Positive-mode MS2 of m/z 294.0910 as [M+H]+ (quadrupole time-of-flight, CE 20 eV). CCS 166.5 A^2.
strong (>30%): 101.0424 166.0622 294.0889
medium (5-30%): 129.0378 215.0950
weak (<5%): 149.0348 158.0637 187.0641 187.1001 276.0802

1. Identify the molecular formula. C13H15N3O3S
2. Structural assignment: O=C(NCc1noc(-c2ccco2)n1)C1CCCSC1
3. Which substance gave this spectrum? N-{[5-(furan-2-yl)-1,2,4-oxadiazol-3-yl]methyl}thiane-3-carboxamide
